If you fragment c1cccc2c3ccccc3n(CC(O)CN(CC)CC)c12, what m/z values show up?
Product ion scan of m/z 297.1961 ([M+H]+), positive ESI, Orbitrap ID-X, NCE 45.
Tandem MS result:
{x=86.0962 y=29 C5H12N+; x=130.1225 y=8 C7H16NO+; x=180.0809 y=100 C13H10N+; x=206.0967 y=16 C15H12N+; x=297.1968 y=2 C19H25N2O+}
